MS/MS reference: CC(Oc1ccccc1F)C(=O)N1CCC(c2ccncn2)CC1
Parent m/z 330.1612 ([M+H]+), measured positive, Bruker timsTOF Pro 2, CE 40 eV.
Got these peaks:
107.061 (85, C6H7N2+), 119.059 (62, C7H7N2+), 120.068 (57, C7H8N2+), 121.076 (87, C7H9N2+), 139.056 (100, C8H8FO+), 147.092 (69, C9H11N2+), 162.103 (71, C9H12N3+), 190.134 (48, C11H16N3+)
